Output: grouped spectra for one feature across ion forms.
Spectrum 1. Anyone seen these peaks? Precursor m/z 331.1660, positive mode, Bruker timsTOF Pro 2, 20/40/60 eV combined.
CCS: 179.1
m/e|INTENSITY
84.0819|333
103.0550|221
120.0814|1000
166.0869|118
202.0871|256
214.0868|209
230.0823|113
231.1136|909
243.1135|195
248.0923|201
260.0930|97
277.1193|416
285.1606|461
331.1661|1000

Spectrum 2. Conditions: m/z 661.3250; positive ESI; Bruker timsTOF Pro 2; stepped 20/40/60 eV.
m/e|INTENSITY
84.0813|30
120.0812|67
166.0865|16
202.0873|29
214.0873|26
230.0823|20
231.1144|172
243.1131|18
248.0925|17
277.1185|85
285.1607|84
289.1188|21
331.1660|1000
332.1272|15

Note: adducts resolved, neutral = 330.1587 from 331.1660 as [M+H]+; 330.1589 from 661.3250 as [2M+H]+.
What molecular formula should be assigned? C18H22N2O4
Main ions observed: from the [M+H]+ precursor, 285.1606 C17H21N2O2+, 277.1193 C14H17N2O4+, 231.1136 C13H15N2O2+, 120.0814 C8H10N+, 84.0819 C5H10N+
Top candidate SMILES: O=C(NC(Cc1ccccc1)C(=O)O)C1CC(=O)N(CC2CC2)C1
What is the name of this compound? 2-{[1-(cyclopropylmethyl)-5-oxopyrrolidin-3-yl]formamido}-3-phenylpropanoic acid
